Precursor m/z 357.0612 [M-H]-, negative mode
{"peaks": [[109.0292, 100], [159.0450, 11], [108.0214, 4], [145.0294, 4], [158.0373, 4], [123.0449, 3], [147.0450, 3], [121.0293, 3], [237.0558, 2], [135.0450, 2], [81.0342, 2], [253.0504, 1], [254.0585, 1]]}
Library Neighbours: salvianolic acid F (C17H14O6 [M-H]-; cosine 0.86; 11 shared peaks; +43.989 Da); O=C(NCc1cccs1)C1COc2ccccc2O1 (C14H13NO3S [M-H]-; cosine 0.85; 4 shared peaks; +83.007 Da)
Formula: C18H14O8
Fragments: 159.0450 C10H7O2-, 109.0292 C6H5O2-, 108.0214 C6H4O2-
Class: Phenylpropanoids and polyketides > Stilbenes
Smiles: O=C(O)C=Cc1ccc(O)c(O)c1C(=Cc1ccc(O)c(O)c1)C(=O)O
Instrument: Orbitrap ID-X
Collision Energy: 60% (normalized)
